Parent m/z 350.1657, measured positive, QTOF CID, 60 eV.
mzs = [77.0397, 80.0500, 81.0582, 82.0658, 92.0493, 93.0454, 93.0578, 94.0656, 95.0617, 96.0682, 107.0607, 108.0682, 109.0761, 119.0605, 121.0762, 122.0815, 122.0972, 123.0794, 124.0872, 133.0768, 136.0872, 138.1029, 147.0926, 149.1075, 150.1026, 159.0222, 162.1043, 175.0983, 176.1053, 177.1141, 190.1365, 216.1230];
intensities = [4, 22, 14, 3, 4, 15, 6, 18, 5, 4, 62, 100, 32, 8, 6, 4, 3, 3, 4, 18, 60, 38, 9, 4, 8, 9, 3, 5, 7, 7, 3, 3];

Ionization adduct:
[M+H]+
Precursor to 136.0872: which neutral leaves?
C9H14N2O2S
Write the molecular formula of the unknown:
C16H23N5O2S
Anyone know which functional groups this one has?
aniline nitrogen; sulfonamide; imidazole; pyrimidine
Assigned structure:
CCc1nc(S(=O)(=O)N(C)c2nc(C)cc(C)n2)cn1CC1CC1
